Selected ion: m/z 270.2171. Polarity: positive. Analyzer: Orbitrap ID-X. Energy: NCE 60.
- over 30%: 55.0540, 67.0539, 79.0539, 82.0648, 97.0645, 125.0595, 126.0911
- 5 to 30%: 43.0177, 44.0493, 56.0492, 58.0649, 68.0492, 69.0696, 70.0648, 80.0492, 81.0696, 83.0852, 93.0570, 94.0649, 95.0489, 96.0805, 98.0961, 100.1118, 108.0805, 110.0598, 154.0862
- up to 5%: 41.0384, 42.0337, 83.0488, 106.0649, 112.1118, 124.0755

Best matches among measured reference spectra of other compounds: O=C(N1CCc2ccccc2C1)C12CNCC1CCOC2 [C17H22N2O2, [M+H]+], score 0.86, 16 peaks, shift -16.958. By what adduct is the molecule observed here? [M+H]+. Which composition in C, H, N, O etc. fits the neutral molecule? C14H27N3O2. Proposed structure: C(C)C(N)(CC)CNC(=O)C12CNCC1CCOC2.
